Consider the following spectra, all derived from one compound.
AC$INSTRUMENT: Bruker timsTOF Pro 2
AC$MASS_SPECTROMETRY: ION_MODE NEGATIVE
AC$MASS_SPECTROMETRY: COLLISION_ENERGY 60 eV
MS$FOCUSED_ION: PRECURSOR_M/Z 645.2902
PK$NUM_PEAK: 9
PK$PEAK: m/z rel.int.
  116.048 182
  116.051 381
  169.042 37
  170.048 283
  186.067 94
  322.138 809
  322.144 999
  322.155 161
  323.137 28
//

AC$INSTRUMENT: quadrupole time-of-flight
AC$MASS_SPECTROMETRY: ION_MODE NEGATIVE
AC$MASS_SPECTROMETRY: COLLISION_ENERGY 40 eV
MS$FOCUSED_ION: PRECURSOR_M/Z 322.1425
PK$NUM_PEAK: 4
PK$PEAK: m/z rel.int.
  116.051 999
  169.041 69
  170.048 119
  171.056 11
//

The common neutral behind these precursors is 323.1487 from 645.2902 as [2M-H]-, 323.1498 from 322.1425 as [M-H]-.
Anyone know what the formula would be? C16H17N7O. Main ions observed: from the [2M-H]- precursor, 322.144 C16H16N7O-, 186.067 C10H8N3O-, 169.042 C10H5N2O-. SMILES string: C1CCN(C(=O)c2ccnn2-c2ccccc2)CC1c1nnn[nH]1.
